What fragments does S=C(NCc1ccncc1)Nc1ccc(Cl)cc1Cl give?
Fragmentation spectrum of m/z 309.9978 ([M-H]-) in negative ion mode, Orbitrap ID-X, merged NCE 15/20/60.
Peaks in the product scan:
up to 5% | 57.9753 [CNS-] 181.9701
5 to 30% | 103.0295 117.0451 123.9952 [C6H3ClN-] 274.0209 [C13H9ClN3S-] 276.0099 309.9983
over 30% | 149.0175 [C7H5N2S-] 159.9720 [C6H4Cl2N-]
